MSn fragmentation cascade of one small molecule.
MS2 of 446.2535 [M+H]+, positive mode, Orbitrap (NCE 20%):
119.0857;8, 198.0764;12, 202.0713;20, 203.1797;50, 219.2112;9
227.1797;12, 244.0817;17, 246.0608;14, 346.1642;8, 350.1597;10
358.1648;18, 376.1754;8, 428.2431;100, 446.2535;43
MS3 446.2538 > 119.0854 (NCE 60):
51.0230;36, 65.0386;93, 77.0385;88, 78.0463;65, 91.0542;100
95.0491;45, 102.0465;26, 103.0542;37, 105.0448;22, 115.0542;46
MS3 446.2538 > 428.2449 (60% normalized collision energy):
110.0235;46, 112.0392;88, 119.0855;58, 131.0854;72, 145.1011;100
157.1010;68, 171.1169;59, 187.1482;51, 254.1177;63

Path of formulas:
C25H36NO6+ -(C16H25NO6)-> C9H11+
C25H36NO6+ -(H2O)-> C25H34NO5+
Elemental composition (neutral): C25H35NO6
Structure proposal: CC=C(C)C1C=CC2CC(C)CC(C)C2C1C(O)=C1C(=O)NC(CC(C)(O)C(=O)O)C1=O
